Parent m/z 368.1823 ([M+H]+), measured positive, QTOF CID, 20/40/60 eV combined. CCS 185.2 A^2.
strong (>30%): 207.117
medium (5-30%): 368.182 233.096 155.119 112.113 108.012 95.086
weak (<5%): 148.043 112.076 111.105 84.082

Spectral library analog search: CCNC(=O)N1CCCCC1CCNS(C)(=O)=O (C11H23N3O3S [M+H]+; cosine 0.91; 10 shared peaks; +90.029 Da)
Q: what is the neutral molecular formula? C15H27F2N3O3S
Major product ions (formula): 155.119 C8H15N2O+, 112.113 C7H14N+, 112.076 C6H10NO+, 108.012 C2H6NO2S+, 95.086 C7H11+, 84.082 C5H10N+
Motif-indicating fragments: 84.082 = tetrahydropyridinium (piperidine type)
RDBE: 3
Resolved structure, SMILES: CS(=O)(=O)NCCC1CCCCN1C(=O)NC1CCC(F)(F)CC1
